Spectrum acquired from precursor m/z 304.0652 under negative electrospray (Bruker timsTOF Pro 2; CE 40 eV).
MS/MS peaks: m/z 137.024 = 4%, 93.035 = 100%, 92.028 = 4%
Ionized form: [M-H]-. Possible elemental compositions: C15H15NO4S (+1.0 ppm), C7H15Cl2F2N7 (-3.0 ppm), C9H17F2NO6S (-6.5 ppm); 53 CHNOPSFCl formulas within 10 ppm. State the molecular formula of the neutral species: C15H15NO4S. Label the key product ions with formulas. 137.024 C7H5O3-, 93.035 C6H5O-, 92.028 C6H4O-. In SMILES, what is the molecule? Cc1cscc1C(=O)NCCOc1ccc(C(=O)O)cc1.
